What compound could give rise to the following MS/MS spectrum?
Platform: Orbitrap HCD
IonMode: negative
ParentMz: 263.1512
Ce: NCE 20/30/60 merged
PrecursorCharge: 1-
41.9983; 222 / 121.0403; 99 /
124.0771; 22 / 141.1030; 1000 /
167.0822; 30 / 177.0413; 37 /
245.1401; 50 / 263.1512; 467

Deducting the [M-H]- adduct from the precursor gives 263.1512 + 1.0073 = 264.1585 Da.
Neutral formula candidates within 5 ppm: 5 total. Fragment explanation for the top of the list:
C13H20N4O2 -0.6 ppm, 98%
C13H28OS2 +1.2 ppm, 6%
C8H21ClN8 +2.7 ppm, 0%
C12H24O6 +4.5 ppm, 0%
C10H21FN4O3 -4.9 ppm, 84%
C10H21FN4O3 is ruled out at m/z 245.1401, a fragment that C13H20N4O2 explains as C13H17N4O-.
Note: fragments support C13H20N4O2 best. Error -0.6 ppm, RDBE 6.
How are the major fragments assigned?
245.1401 C13H17N4O-, loss of water (H2O)
177.0413 C7H5N4O2-, loss of C6H14
167.0822 C8H11N2O2-, loss of C5H8N2
141.1030 C7H13N2O-, loss of C6H6N2O
121.0403 C6H5N2O-, loss of C7H14N2O
41.9983 CNO-, loss of C12H19N3O; cyanate
These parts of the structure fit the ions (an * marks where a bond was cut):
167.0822 *C(=O)NC1(C(N)=O)CCCCC1
141.1030 *NC1(C(N)=O)CCCCC1
121.0403 *C(=O)Cc1cnn(C)c1
ID: Cn1cc(CC(=O)NC2(C(N)=O)CCCCC2)cn1  FORMULA: C13H20N4O2
